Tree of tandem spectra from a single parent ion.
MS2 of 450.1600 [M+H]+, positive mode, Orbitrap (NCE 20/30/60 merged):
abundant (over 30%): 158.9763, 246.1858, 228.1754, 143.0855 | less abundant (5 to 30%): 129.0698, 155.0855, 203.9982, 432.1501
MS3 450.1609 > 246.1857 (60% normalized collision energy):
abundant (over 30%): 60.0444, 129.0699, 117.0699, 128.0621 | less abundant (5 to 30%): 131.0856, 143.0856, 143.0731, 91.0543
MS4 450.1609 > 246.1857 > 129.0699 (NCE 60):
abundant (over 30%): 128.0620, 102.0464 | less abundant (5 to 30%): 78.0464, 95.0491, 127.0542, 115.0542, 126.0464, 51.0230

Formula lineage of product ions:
C24H30Cl2NO3+ -(C8H6Cl2O2)-> C16H24NO+ -(C6H15NO)-> C10H9+
- MolecularFormula: C24H29Cl2NO3
- Enter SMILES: CC1c2cccc(CCC(C)(C)O)c2CC(CO)N1C(=O)Cc1c(Cl)cccc1Cl
- Identified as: Mevidalen
